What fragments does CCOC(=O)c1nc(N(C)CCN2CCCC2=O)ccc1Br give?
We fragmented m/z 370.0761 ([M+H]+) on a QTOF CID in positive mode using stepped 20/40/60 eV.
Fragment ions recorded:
S [> 30 %] | 370.077, 324.034, 240.998, 112.076
M [5–30 %] | 296.040, 285.024, 280.045, 256.993, 110.061, 84.081
W [≤ 5 %] | 216.114, 69.034
